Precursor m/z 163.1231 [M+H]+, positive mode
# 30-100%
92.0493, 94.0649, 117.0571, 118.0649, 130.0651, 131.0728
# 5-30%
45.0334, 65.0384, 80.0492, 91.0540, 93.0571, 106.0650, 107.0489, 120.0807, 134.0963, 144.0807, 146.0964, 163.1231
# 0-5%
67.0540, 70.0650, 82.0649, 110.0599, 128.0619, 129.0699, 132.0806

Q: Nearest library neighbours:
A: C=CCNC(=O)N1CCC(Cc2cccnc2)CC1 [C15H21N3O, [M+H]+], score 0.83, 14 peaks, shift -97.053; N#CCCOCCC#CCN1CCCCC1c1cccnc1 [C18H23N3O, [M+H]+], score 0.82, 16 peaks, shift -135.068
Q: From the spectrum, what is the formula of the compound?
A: C10H14N2
Q: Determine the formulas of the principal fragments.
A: 146.0964 C10H12N+; 131.0728 C9H9N+; 130.0651 C9H8N+; 120.0807 C8H10N+; 118.0649 C8H8N+; 117.0571 C8H7N+; 94.0649 C6H8N+; 92.0493 C6H6N+
Q: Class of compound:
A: Alkaloids and derivatives
Q: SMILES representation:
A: n1cccc(C2CCCCN2)c1
Q: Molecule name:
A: 3-(piperidin-2-yl)pyridine
Q: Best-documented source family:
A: Solanaceae
Q: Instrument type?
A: Orbitrap ID-X
Q: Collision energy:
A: 45% (normalized)
